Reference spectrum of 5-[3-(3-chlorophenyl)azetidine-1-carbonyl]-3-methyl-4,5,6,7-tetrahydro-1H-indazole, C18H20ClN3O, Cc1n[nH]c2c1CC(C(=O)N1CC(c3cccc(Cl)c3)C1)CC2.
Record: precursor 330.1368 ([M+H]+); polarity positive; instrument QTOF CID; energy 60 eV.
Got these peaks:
[77.039;26 [C6H5+] | 91.055;9 [C7H7+] | 92.050;5 [C6H6N+] | 93.058;17 [C6H7N+] | 94.066;45 [C6H8N+] | 108.081;16 [C7H10N+] | 115.055;5 [C9H7+] | 116.062;5 [C9H8+] | 117.059;5 [C8H7N+] | 118.066;9 [C8H8N+] | 119.061;9 [C7H7N2+] | 120.068;13 [C7H8N2+] | 125.016;48 [C7H6Cl+] | 133.077;6 [C8H9N2+] | 135.092;100 [C8H11N2+]]
